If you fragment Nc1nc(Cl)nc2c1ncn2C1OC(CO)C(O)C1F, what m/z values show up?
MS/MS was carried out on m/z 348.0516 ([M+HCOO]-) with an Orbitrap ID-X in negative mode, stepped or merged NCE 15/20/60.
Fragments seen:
{"peakList": [[44.9977, 97], [66.0094, 3], [132.0312, 21], [168.0077, 6], [188.0571, 4], [198.0412, 2], [224.0336, 6], [228.0516, 3], [282.0387, 10], [302.0448, 100], [348.0500, 14]]}
